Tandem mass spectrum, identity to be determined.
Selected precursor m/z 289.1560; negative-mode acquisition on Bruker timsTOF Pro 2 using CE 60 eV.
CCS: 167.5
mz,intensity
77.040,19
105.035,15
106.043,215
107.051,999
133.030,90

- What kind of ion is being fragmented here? [M-H]-
- Neutral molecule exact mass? 290.1630
- State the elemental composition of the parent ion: C16H21N2O3-
- Write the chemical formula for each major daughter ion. 133.030 C8H5O2-; 107.051 C7H7O-; 106.043 C7H6O-
- Determine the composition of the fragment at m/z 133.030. C8H5O2-
- What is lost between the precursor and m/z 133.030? C8H16N2O
- Determine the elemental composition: C16H22N2O3
- In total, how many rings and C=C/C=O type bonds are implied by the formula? 7
- Structural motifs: amide, lactam, phenol, benzene ring
- Proposed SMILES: CC(CCN1CCCC1=O)NC(=O)Cc1ccccc1O
- Compound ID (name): 2-(2-hydroxyphenyl)-N-[4-(2-oxopyrrolidin-1-yl)butan-2-yl]acetamide
